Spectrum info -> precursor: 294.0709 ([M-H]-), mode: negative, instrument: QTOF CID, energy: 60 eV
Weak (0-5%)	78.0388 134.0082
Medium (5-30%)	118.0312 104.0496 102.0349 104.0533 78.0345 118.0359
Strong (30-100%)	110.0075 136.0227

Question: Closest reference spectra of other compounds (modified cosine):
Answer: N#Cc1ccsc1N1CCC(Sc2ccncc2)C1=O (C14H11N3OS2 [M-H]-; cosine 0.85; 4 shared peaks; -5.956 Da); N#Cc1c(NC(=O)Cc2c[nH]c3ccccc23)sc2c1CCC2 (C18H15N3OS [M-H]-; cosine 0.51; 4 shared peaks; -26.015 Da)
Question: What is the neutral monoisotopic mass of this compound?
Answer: 295.0779
Question: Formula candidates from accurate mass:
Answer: C16H13N3OS (+0.8 ppm), C15H15ClFNO2 (+2.2 ppm), C12H13N3O6 (-7.7 ppm), C11H19FNO3PS (-8.7 ppm); 41 CHNOPSFCl formulas within 10 ppm
Question: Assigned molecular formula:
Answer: C16H13N3OS
Question: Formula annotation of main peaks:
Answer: 136.0227 C7H6NS-; 118.0312 C7H4NO-; 110.0075 C5H4NS-; 104.0496 C7H6N-; 102.0349 C7H4N-
Question: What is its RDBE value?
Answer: 12
Question: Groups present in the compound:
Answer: lactam; nitrile; thioether; benzene ring; pyridine
Question: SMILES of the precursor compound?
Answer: N#Cc1ccc(N2CCC(Sc3ccncc3)C2=O)cc1
